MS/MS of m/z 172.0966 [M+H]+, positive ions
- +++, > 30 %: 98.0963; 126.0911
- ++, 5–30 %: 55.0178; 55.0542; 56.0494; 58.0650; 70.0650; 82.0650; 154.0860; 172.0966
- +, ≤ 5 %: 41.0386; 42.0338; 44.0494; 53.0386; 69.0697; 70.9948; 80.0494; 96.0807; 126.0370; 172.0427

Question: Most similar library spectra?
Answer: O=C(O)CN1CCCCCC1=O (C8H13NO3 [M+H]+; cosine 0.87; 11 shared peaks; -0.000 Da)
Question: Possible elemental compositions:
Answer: C8H13NO3 (-1.3 ppm)
Question: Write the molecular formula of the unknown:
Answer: C8H13NO3
Question: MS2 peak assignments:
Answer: 154.0860 C8H12NO2+; 126.0911 C7H12NO+; 98.0963 C6H12N+; 56.0494 C3H6N+; 55.0542 C4H7+
Question: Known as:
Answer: 2-(2-oxopiperidin-1-yl)propanoic acid
Question: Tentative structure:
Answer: CC(C(=O)O)N1CCCCC1=O
Question: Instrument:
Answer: Orbitrap ID-X, MSn scans merged into one pseudo-MS2
Question: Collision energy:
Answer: NCE 15/20/30/40/60 merged
